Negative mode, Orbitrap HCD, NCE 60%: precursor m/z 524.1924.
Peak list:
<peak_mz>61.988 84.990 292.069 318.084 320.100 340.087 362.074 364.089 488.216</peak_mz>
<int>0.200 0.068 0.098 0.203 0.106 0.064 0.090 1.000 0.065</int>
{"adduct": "[M+Cl]-", "neutral_mass": "489.2239", "precursor_ion": "C26H30ClF3N3O3-", "fragments": "488.216 C26H29F3N3O3-", "neutral_losses": "ClH (hydrogen chloride) to 488.216", "formula": "C26H30F3N3O3", "rdbe": "12", "groups": "carboxylic acid; aniline nitrogen; benzene ring; imidazole; trifluoromethyl", "smiles": "CC1CC(n2c(Nc3ccc(OC(F)(F)F)cc3)nc3cc(CCC(=O)O)ccc32)CC(C)(C)C1"}
